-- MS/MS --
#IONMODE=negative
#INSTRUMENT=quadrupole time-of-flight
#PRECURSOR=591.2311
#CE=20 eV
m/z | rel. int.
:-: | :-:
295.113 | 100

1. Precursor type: [2M-H]-
2. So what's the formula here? C14H20N2O3S
